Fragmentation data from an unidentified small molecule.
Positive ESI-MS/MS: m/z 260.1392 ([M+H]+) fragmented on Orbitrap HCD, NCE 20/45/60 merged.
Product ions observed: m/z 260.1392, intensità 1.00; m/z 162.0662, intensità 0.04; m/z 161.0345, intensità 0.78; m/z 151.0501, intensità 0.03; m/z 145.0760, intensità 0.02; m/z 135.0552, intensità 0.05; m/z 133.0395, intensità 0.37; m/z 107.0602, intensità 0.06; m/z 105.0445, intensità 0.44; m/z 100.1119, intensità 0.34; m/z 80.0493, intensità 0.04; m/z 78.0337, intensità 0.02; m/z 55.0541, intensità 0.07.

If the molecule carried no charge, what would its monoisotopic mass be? 259.1321. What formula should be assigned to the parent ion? C14H18N3O2+. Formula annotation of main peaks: 161.0345 C8H5N2O2+; 133.0395 C7H5N2O+; 105.0445 C6H5N2+; 100.1119 C6H14N+; 55.0541 C4H7+. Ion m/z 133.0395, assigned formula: C7H5N2O+. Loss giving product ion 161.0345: C6H13N. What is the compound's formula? C14H17N3O2. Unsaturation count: 8. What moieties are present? amide; lactam; pyridine. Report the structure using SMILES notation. O=C1Cc2c(C(=O)N3CCCCCC3)ccnc2N1.
